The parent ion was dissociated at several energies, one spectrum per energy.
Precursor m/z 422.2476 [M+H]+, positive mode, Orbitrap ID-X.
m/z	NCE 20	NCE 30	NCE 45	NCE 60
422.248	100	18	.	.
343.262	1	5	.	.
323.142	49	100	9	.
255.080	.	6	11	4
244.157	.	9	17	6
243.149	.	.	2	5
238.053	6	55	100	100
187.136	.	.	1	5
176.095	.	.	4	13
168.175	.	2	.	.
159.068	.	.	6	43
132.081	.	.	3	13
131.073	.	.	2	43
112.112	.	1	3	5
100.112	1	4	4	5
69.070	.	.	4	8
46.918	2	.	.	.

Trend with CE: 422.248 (C22H36N3O3S+) dominant early, 238.053 (C11H12NO3S+) dominant late.
1. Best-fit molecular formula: C22H35N3O3S
2. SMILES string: CC1CCN(C(CNC(=O)c2ccc3c(c2)CCCN3S(C)(=O)=O)C(C)C)CC1
